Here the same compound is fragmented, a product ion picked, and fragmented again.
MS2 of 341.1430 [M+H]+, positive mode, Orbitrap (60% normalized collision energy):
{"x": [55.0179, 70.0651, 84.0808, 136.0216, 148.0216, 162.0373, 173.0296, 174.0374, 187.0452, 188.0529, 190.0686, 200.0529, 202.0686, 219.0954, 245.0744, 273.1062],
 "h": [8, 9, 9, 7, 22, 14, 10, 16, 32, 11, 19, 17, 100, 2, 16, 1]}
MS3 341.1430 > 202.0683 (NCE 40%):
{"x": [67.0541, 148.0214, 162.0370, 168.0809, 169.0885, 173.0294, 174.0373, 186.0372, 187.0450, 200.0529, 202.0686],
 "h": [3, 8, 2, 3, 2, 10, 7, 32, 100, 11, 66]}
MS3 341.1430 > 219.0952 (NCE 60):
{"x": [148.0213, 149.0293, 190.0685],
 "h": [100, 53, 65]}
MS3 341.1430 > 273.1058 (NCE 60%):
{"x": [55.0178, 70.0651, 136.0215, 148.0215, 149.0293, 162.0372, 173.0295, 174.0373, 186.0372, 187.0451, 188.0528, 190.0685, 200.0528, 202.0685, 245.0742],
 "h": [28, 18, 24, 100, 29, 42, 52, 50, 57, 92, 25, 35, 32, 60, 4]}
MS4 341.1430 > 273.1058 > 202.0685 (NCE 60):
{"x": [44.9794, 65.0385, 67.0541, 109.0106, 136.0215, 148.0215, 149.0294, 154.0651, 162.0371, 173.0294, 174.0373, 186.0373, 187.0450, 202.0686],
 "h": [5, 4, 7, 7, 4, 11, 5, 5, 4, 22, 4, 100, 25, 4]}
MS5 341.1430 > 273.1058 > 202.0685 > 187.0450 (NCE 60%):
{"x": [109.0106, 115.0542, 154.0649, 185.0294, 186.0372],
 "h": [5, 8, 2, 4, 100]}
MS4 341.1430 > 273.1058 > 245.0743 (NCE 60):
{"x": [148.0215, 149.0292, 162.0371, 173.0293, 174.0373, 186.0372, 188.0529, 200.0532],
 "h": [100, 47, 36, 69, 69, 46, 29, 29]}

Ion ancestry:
C18H21N4OS+ -(C6H9N3O)-> C12H12NS+
C18H21N4OS+ -(C6H6N2O)-> C12H15N2S+
C18H21N4OS+ -(C3H4N2)-> C15H17N2OS+ -(C3H5NO)-> C12H12NS+ -(CH3)-> C11H9NS+
C18H21N4OS+ -(C3H4N2)-> C15H17N2OS+ -(C2H4)-> C13H13N2OS+
Which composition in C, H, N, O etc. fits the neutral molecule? C18H20N4OS. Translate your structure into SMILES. O=C(CCn1ccnc1)N1CCCC(c2nc3ccccc3s2)C1.
